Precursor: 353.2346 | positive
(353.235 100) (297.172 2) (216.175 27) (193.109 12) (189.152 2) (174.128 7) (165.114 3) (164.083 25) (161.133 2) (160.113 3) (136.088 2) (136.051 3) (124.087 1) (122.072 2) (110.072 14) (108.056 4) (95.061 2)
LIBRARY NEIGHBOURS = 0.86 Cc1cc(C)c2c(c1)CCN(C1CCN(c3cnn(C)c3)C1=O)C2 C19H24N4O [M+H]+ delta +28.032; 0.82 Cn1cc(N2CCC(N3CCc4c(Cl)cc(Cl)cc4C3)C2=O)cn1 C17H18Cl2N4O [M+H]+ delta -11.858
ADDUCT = [M+H]+
FORMULA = C21H28N4O
FRAGMENTS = 216.175 C15H22N+, 193.109 C9H13N4O+, 174.128 C12H16N+, 164.083 C8H10N3O+, 136.051 C6H6N3O+, 110.072 C5H8N3+, 108.056 C5H6N3+
SMILES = C1CC(N2CCc3ccc(C(C)(C)C)cc3C2)C(=O)N1c1cnn(C)c1
INSTRUMENT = Bruker timsTOF Pro 2
COLLISION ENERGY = 20/40/60 eV combined
CCS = 198.0
